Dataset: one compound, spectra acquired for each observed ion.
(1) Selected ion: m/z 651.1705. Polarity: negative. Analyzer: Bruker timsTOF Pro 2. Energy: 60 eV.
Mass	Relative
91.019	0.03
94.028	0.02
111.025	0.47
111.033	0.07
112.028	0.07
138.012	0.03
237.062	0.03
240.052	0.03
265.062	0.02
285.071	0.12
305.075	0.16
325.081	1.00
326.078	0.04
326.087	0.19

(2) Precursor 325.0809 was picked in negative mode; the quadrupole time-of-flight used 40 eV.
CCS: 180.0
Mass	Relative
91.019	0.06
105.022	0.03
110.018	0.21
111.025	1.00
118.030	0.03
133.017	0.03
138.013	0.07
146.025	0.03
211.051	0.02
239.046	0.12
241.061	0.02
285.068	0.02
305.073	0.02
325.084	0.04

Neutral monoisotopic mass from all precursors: 326.0889 from 651.1705 as [2M-H]-; 326.0882 from 325.0809 as [M-H]-.
FORMULA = C15H13F3N2O3
FRAGMENTS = from the [2M-H]- precursor, 325.081 C15H12F3N2O3-; 305.075 C15H11F2N2O3-; 111.025 C6H4FO-; 91.019 C6H3O-
SMILES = c1ccc(CNC(=O)c2ccc(O)cc2F)nc1OCC(F)F
